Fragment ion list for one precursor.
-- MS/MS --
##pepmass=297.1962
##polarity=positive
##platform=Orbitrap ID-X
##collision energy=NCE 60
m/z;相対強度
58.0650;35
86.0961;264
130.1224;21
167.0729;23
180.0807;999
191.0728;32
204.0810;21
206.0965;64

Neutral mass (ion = [M+H]+): 297.1962 - 1.0073 = 296.1889 Da.
6 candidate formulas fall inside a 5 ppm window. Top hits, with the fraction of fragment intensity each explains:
C19H24N2O +0.2 ppm, 92%
C9H22F2N8O +1.6 ppm, 90%
C11H28N4O3S +2.4 ppm, 30%
C16H25FN2O2 -3.7 ppm, 22%
Formula C19H24N2O matches the most product ion signal (+0.2 ppm, 9 rings plus double bonds).
Here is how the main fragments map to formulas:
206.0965 C15H12N+, loss of C4H13NO
191.0728 C14H9N+, loss of C5H16NO
180.0807 C13H10N+, loss of C6H15NO
86.0961 C5H12N+, loss of C14H13NO
58.0650 C3H8N+, loss of C16H17NO
Fragment-to-structure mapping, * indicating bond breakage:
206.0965 *CC(*)Cn1c2ccccc2c2ccccc21
191.0728 *C(*)Cn1c2ccccc2c2ccccc21
180.0807 *Cn1c2ccccc2c2ccccc21
86.0961 *CN(CC)CC
With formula C19H24N2O, the structure that explains the spectrum is CCN(CC)CC(O)Cn1c2ccccc2c2ccccc21.
